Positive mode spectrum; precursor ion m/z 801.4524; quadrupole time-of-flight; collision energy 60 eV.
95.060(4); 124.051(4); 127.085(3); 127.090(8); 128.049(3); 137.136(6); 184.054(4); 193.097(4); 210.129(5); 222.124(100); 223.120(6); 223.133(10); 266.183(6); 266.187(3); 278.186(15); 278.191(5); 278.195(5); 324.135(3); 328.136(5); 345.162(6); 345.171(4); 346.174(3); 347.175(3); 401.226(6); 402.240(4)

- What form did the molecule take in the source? [2M+H]+
- Proposed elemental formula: C20H28N6O3
- MS2 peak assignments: 278.186 C15H24N3O2+, 222.124 C11H16N3O2+, 124.051 C5H6N3O+
- Resolved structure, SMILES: COCCn1cc(C2C(CNC(=O)c3ccnnc3)CC(=O)N2C(C)(C)C)cn1
